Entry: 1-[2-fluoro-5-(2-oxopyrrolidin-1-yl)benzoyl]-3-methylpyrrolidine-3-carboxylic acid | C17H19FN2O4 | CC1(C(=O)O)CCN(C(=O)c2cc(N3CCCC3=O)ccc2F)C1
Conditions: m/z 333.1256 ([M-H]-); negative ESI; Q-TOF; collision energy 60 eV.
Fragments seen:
90.0334 = 0.053 <C6H4N-> | 92.0214 = 0.063 | 129.0593 = 0.052 | 130.0642 = 0.073 <C9H8N-> | 130.0678 = 0.040 | 131.0514 = 0.060 | 158.0610 = 1.000 <C10H8NO-> | 178.0670 = 0.145 <C10H9FNO->
